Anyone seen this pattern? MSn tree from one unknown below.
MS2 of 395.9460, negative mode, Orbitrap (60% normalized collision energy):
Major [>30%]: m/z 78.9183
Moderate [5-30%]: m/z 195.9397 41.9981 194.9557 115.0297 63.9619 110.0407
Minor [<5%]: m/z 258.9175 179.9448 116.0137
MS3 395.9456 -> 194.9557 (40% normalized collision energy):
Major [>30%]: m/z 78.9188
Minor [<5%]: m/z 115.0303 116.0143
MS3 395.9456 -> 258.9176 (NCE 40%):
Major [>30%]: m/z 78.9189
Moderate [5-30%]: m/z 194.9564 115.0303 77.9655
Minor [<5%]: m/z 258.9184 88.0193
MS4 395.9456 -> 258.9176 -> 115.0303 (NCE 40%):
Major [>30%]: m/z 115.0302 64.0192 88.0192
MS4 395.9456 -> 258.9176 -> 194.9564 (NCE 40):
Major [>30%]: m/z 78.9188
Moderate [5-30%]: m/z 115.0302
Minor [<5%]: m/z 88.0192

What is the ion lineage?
C14H8BrFN3O3S- -(C7H4FNO)-> C7H4BrN2O2S- -(BrHO2S)-> C7H3N2-
Question: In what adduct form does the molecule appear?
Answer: [M-H]-
Question: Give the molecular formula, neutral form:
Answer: C14H9BrFN3O3S
Question: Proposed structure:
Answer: N#Cc1cc(Br)cc(S(=O)(=O)NC(=O)Cc2ccc(F)cn2)c1
